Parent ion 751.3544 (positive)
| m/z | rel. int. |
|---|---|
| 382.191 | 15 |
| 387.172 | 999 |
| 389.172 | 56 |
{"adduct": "[2M+Na]+", "formula": "C19H28N2O3S", "instrument": "Bruker timsTOF Pro 2", "collision_energy": "40 eV", "ccs": "278.8"}
